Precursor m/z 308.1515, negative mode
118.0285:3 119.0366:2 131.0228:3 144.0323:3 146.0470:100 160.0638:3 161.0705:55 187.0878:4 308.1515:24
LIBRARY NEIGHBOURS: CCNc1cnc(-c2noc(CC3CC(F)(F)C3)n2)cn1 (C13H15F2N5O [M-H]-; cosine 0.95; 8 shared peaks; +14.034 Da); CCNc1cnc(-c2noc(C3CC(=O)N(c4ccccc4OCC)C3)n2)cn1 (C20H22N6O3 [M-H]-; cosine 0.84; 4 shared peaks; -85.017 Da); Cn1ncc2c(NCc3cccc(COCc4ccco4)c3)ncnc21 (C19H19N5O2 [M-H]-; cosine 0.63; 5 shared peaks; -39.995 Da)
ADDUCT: [M-H]-
FORMULA: C17H19N5O
FRAGMENTS: 187.0878 C11H11N2O-; 146.0470 C6H4N5-
SMILES: CCNc1cnc(-c2noc(CCc3ccccc3C)n2)cn1
NAME: N-ethyl-5-{5-[2-(2-methylphenyl)ethyl]-1,2,4-oxadiazol-3-yl}pyrazin-2-amine
INSTRUMENT: Bruker timsTOF Pro 2
COLLISION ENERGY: 20/40/60 eV combined
CCS: 182.9
